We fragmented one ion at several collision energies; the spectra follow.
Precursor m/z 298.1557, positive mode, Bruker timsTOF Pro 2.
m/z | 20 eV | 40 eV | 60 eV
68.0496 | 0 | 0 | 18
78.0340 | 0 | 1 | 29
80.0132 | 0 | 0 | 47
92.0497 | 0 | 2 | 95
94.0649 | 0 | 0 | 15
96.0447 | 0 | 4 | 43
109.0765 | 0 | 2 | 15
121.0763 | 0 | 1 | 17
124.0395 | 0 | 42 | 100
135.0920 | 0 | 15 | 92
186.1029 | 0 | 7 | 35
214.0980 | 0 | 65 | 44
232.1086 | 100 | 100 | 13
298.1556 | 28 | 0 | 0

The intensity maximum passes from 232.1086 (C12H14N3O2+) at low energy to 124.0395 (C6H6NO2+) at high energy.
1. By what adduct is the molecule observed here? [M+H]+
2. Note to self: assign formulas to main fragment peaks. 232.1086 C12H14N3O2+; 214.0980 C12H12N3O+; 186.1029 C11H12N3+; 135.0920 C8H11N2+; 124.0395 C6H6NO2+; 121.0763 C7H9N2+; 109.0765 C6H9N2+; 96.0447 C5H6NO+
3. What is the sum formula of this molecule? C17H19N3O2
4. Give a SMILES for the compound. Cc1cccc(NCCN2C(=O)C3C4C=CC(C4)C3C2=O)n1
